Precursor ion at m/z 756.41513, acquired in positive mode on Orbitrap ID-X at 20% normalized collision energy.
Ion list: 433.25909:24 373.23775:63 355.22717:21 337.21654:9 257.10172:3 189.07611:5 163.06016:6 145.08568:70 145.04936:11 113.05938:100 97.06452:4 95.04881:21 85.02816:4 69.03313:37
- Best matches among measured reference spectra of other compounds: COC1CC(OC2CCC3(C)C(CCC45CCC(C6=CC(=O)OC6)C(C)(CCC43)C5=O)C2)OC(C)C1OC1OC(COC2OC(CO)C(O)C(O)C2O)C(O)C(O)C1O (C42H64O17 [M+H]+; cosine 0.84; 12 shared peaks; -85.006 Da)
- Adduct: [M+NH4]+
- What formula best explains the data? C38H58O14
- Which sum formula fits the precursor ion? C38H62NO14+
- Assign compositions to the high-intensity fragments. 433.25909 C25H37O6+, 373.23775 C23H33O4+, 145.08568 C7H13O3+, 113.05938 C6H9O2+, 69.03313 C4H5O+
- What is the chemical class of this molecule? Lipids and lipid-like molecules > Steroids and steroid derivatives > Steroid lactones
- Biosynthetic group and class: Terpenoids; Steroids; Cardenolides
- Functional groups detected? ester; lactone; alcohol; methoxy; glycoside; steroid-type tetracycle
- Canonical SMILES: COC1CC(OC2CCC3(C)C(CCC4C3CCC3(C)C(C5=CC(=O)OC5)C(OC(C)=O)CC43O)C2)OC(C)C1OC1OC(CO)C(O)C(O)C1O
- State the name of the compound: Urechitoxin
- What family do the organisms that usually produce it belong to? Apocynaceae
